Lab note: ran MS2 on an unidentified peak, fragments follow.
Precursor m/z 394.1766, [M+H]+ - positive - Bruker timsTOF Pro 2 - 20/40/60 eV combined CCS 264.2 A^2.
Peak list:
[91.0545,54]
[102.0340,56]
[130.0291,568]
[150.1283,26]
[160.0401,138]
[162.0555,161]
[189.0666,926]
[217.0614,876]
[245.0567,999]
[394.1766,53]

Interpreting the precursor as [M+H]+ gives M = 394.1766 - 1.0073, i.e. 393.1693 Da.
Against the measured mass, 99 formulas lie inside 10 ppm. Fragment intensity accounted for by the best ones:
C15H23N9O2S -0.6 ppm, 100%
C22H23N3O4 +1.2 ppm, 100%
C19H24FN3O5 -1.7 ppm, 100%
C17H24ClN7O2 +3.4 ppm, 100%
C16H24N7O3P +3.8 ppm, 100%
Coverage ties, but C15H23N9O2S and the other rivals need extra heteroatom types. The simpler C22H23N3O4 is right (+1.2 ppm; RDBE 13).
Reading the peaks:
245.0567 C12H9N2O4+, loss of C10H15N
217.0614 C11H9N2O3+, loss of C11H15NO
189.0666 C10H9N2O2+, loss of C12H15NO2
130.0291 C8H4NO+, loss of C14H20N2O3
91.0545 C7H7+, loss of C15H17N3O4; benzyl/tropylium
Putative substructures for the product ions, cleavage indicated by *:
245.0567 *C(=O)Cn1nc(C(=O)OC)c2ccccc2c1=O
217.0614 *Cn1nc(C(=O)OC)c2ccccc2c1=O
91.0545 *Cc1ccccc1
Confirmed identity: methyl 4-oxo-3-{[(4-phenylbutan-2-yl)carbamoyl]methyl}-3,4-dihydrophthalazine-1-carboxylate, C22H23N3O4, COC(=O)c1nn(CC(=O)NC(C)CCc2ccccc2)c(=O)c2ccccc12
